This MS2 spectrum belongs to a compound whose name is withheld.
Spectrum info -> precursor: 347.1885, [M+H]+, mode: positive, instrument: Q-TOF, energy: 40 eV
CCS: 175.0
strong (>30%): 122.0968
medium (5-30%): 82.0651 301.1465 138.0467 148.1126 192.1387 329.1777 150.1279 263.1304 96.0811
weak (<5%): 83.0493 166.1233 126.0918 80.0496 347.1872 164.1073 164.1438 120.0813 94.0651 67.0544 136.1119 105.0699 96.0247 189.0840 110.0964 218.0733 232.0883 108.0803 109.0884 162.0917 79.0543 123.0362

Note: [M+H]+ assumed; M = 347.1885 - 1.0073 = 346.1812 Da.
Candidates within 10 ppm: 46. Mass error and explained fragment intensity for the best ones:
C19H27N2O2P +0.6 ppm, 99%
C18H23FN4O2 +2.1 ppm, 100%
C21H22N4O +5.4 ppm, 98%
C11H20F2N10O +6.5 ppm, 99%
Coverage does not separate C18H23FN4O2 from C19H27N2O2P; the formula is C18H23FN4O2 (+2.1 ppm, RDBE 9).
Consistent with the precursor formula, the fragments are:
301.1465 C16H18FN4O+, loss of C2H6O
148.1126 C10H14N+, loss of C8H10FN3O2
138.0467 C6H5FN3+, loss of C12H19NO2
122.0968 C8H12N+, loss of C10H12FN3O2
82.0651 C5H8N+, loss of C13H16FN3O2
Fragments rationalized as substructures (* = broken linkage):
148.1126 *C1CCN(CC2(*)CCC2)CC1
82.0651 *C1CCN(*)CC1
The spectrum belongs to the C18H23FN4O2 compound OC1(CN2CCC(Cc3nc(-c4ccc(F)cn4)no3)CC2)CCC1.
